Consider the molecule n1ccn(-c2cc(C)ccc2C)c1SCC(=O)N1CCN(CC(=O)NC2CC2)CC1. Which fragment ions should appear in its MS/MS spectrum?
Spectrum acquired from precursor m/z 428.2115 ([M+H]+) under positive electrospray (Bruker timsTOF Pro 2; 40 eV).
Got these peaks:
Product m/z | 99.0920 | 144.0814 | 158.0971 | 203.0641 | 217.0803 | 245.0751 | 247.0715
Abundance | 2 | 10 | 18 | 4 | 12 | 100 | 6
